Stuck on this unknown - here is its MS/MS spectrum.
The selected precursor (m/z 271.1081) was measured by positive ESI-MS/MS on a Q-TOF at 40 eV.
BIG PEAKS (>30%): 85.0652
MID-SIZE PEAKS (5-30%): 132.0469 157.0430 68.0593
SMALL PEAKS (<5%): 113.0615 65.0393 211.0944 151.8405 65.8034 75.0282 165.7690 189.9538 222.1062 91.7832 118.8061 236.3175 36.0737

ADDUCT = [M+H]+
NEUTRAL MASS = 270.1004
PRECURSOR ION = C15H15N2O3+
FRAGMENTS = 85.0652 C5H9O+; 65.0393 C5H5+
FORMULA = C15H14N2O3
RDBE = 10
GROUPS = benzene ring, furan
SMILES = c1ccc2oc(-c3noc(C4CCOCC4)n3)cc2c1
